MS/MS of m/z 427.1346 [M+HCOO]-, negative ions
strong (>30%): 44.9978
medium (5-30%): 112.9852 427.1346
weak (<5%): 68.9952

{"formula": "C18H23FN2O4S", "precursor_ion": "C19H24FN2O6S-", "smiles": "CS(=O)(=O)CC1CCCN(C(=O)C2CC(=O)N(c3cccc(F)c3)C2)C1", "instrument": "Orbitrap ID-X", "collision_energy": "NCE 15/20/60 merged"}
